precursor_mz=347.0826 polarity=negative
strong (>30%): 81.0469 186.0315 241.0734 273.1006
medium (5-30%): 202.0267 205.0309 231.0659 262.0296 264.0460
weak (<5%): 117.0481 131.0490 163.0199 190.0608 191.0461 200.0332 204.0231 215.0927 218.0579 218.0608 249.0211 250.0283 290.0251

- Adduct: [M-H]-
- Molecular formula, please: C15H16N4O4S
- Formula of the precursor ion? C15H15N4O4S-
- What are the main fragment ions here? 290.0251 C12H8N3O4S-, 264.0460 C11H10N3O3S-, 262.0296 C11H8N3O3S-, 202.0267 C9H4N3O3-, 186.0315 C9H4N3O2-
- Which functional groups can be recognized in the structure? ester, amide, methoxy, thioether, pyridine, pyrimidine
- Top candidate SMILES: C=CCNC(=O)CSc1nc2nc(C)cc(C(=O)OC)c2c(=O)[nH]1
- Instrument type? Bruker timsTOF Pro 2
- Collision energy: 40 eV
- Collision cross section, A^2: 180.4
